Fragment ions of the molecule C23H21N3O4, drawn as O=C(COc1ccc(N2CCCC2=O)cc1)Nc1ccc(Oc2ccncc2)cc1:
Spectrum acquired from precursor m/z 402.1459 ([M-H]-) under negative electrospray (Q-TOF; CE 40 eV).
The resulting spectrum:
ion 108.0453: 2 <C6H6NO->
ion 176.0718: 100 <C10H10NO2->
ion 186.0553: 5 <C11H8NO2->
ion 266.1063: 20 <C16H14N2O2->
ion 344.1418: 23 <C21H18N3O2->
CCS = 213.7
